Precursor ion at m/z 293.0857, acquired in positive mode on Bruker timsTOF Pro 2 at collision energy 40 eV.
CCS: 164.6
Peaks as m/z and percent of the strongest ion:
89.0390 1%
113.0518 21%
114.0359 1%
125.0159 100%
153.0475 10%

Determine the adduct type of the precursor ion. [M+H]+. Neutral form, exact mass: 292.0779. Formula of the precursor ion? C15H15ClFN2O+. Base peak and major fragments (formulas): 113.0518 C5H6FN2+. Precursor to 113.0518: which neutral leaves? C10H9ClO. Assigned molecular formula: C15H14ClFN2O. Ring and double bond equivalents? 9. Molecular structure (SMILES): CC(C)(C(=O)Nc1ccncc1F)c1ccccc1Cl.
